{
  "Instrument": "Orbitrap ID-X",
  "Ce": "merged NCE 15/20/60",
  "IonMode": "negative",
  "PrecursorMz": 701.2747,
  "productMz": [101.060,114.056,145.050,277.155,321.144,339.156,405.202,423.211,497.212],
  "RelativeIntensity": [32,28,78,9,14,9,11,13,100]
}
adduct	[M+HCOO]-
formula	C30H44N2O14
fragments	497.212 C23H33N2O10-, 321.144 C16H21N2O5-, 145.050 C6H9O4-, 114.056 C5H8NO2-, 101.060 C5H9O2-
smiles	O=C(OCOC(=O)C1CCCN1C(=O)CCCCC(=O)N1CCCC1C(=O)OCOC(=O)OC1CCOCC1)OC1CCOCC1
name	amyloid P-IN-1
